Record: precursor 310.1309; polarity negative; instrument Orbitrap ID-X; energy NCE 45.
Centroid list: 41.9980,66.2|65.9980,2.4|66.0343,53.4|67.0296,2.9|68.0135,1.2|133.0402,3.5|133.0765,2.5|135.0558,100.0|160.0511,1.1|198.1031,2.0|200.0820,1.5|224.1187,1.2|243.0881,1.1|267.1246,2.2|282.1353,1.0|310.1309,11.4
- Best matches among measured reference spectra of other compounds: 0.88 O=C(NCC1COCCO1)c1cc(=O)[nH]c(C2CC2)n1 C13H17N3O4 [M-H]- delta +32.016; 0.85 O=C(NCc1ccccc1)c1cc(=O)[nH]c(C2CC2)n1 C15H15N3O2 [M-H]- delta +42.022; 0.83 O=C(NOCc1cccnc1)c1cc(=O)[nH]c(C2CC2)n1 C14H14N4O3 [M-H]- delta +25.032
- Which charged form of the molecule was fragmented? [M-H]-
- Possible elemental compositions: C16H17N5O2 (-0.2 ppm), C8H18F5N5O2 (+0.4 ppm), C13H23F2NO3S (+4.8 ppm); 14 CHNOPSFCl formulas within 5 ppm
- Anyone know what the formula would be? C16H17N5O2
- Any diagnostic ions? 41.9980 = cyanate
- double_bond_equivalents: 11
- Structure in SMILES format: O=C(Nc1cnc(CC2CC2)nc1)c1cc(=O)[nH]c(C2CC2)n1
